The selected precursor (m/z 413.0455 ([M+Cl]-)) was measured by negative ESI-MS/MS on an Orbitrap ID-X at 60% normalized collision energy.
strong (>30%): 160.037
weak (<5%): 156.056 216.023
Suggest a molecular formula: C17H13F3N4OS. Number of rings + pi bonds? 12. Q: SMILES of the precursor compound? O=C(NCc1nccnc1-c1ccsc1)Nc1ccc(C(F)(F)F)cc1.
